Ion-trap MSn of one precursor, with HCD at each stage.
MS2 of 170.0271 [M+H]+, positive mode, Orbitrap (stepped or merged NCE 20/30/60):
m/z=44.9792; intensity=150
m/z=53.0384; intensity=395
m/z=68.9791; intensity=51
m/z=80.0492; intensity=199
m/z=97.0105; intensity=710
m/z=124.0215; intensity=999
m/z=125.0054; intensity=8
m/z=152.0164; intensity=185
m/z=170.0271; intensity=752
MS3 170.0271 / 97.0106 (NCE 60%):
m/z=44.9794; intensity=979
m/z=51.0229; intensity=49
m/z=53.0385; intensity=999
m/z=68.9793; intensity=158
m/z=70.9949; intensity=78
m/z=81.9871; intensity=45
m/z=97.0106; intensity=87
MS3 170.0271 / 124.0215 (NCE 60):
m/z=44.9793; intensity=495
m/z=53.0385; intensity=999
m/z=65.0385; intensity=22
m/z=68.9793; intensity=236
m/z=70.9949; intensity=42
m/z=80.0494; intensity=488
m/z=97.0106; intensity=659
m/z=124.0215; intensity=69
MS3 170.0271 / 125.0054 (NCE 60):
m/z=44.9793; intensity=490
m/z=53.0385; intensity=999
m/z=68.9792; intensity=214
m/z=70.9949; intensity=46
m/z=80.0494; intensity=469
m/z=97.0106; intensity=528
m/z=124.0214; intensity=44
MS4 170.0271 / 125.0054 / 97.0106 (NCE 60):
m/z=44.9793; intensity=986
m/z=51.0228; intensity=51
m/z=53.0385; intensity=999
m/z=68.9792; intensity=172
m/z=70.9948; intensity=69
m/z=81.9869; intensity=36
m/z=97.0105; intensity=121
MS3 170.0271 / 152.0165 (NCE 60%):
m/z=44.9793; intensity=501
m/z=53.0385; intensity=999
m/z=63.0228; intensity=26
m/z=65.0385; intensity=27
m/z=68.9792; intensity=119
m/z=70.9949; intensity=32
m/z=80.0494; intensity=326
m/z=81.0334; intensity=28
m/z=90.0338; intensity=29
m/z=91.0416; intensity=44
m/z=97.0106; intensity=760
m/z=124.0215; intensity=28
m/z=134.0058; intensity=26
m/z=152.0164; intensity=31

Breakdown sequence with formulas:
C7H8NO2S+, minus CH2O2 gives C6H6NS+
C7H8NO2S+, minus CH3NO gives C6H5OS+, minus CO gives C5H5S+
C7H8NO2S+, minus H2O gives C7H6NOS+
1. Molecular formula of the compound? C7H7NO2S
2. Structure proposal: O=C(O)c1ncsc1C1CC1
